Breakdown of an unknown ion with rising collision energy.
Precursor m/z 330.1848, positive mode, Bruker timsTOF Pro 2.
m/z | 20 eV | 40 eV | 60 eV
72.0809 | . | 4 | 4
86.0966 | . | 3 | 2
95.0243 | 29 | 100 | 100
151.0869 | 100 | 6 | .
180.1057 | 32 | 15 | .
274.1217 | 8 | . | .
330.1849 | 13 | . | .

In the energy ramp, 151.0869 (C8H11N2O+) starts as the base peak and 95.0243 (C4H3N2O+) ends as it.
adduct	[M+H]+
fragments	180.1057 C7H18NO2S+, 151.0869 C8H11N2O+, 95.0243 C4H3N2O+
formula	C15H27N3O3S
smiles	CCN(C(=O)c1cnn(C(C)(C)C)c1)C(C)CS(=O)(=O)CC
